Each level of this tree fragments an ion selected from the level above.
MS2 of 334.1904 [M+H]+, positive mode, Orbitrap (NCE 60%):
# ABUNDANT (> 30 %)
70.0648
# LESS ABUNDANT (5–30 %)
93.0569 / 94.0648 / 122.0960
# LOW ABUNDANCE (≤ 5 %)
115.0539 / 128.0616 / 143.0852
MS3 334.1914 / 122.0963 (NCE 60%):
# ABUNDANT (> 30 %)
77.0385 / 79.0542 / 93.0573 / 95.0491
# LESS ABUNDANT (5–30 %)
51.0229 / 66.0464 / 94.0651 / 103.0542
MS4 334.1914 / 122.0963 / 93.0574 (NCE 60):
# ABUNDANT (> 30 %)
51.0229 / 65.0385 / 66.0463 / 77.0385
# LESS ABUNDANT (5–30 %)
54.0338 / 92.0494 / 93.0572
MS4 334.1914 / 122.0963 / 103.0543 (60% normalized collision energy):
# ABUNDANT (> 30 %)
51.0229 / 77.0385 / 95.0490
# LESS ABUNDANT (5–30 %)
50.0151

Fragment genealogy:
C21H24N3O+, minus C13H12N2O gives C8H12N+, minus C2H5 gives C6H7N+
C21H24N3O+, minus C13H12N2O gives C8H12N+, minus H5N gives C8H7+
Which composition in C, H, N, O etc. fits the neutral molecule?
C21H23N3O
What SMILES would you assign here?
CCc1ccc(NC(=O)N2CCCC2C(C#N)c2ccccc2)cc1
